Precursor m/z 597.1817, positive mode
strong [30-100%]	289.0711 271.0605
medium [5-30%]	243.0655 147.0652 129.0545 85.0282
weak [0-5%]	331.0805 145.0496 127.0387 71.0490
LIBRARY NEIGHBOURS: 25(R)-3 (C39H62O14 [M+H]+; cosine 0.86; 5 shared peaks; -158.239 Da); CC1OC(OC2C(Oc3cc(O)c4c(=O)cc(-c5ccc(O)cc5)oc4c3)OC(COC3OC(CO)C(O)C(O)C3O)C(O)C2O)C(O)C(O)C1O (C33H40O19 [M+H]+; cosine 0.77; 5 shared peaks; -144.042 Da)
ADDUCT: [M+H]+
CANDIDATE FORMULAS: C27H32O15 (+0.5 ppm), C17H38ClN8O7PS2 (+2.2 ppm), C16H32Cl2F6N10OS (-3.1 ppm), C24H31Cl2FN10OS (-3.3 ppm), C18H30F5N8O5PS (+4.5 ppm); 432 CHNOPSFCl formulas within 5 ppm
FORMULA: C27H32O15
FRAGMENTS: 289.0711 C15H13O6+, 271.0605 C15H11O5+, 243.0655 C14H11O4+, 147.0652 C6H11O4+, 129.0545 C6H9O3+, 85.0282 C4H5O2+, 71.0490 C4H7O+
CLASS: Phenylpropanoids and polyketides > Flavonoids > Flavonoid glycosides
SMILES: CC1OC(OCC2OC(Oc3cc(O)cc4c3C(=O)C(O)(Cc3ccc(O)cc3)O4)C(O)C(O)C2O)C(O)C(O)C1O
INSTRUMENT: Orbitrap ID-X
COLLISION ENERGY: NCE 20
